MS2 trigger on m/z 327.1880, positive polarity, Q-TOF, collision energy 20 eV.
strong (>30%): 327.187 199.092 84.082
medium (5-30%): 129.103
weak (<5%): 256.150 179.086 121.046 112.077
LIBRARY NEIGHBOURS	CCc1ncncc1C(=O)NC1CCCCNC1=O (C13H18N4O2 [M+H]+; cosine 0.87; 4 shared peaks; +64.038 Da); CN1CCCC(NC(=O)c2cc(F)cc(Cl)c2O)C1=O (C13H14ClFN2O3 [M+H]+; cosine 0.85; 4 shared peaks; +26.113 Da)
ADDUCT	[M+H]+
CANDIDATE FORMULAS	C12H30N4O2S2 (-0.9 ppm), C20H23FN2O (+3.9 ppm), C23H22N2 (+7.4 ppm), C15H26N4O2S (+9.4 ppm); 30 CHNOPSFCl formulas within 10 ppm
FORMULA	C20H23FN2O
FRAGMENTS	199.092 C14H12F+; 179.086 C14H11+; 129.103 C6H13N2O+; 84.082 C5H10N+
SMILES	C1CC1N(C)CC(=O)NC(Cc1ccccc1)c1ccccc1F
NAME	2-[cyclopropyl(methyl)amino]-N-[1-(2-fluorophenyl)-2-phenylethyl]acetamide
